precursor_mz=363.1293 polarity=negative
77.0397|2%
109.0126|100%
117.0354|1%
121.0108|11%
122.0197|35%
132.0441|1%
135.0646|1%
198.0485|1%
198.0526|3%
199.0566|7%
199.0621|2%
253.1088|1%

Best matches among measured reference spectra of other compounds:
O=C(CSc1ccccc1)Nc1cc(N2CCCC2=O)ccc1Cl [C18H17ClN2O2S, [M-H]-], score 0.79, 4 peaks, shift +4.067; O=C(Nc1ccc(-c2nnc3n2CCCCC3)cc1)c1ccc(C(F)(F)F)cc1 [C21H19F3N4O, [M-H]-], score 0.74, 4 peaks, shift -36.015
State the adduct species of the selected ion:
[M-H]-
State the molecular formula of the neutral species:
C20H20N4OS
Major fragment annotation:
122.0197 C7H6S-, 121.0108 C7H5S-, 109.0126 C6H5S-
Which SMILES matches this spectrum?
C(NC(=O)C(Sc1ccccc1)c1ccccc1)c1nnc2n1CCC2
Instrument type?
Bruker timsTOF Pro 2
Collision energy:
60 eV
CCS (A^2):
190.4
